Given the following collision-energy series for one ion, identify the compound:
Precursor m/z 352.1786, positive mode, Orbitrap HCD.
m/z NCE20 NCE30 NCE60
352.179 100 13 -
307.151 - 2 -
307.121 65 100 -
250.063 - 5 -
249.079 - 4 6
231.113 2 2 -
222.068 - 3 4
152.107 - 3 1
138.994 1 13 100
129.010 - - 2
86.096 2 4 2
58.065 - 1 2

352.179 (C18H27ClN3O2+) is most intense at low collision energy but is overtaken by 138.994 (C7H4ClO+) at high collision energy.
{"adduct": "[M+H]+", "fragments": "307.121 C16H20ClN2O2+; 138.994 C7H4ClO+", "formula": "C18H26ClN3O2", "smiles": "CN(C)CCCNC(=O)C1CCN(C(=O)c2ccccc2Cl)CC1"}
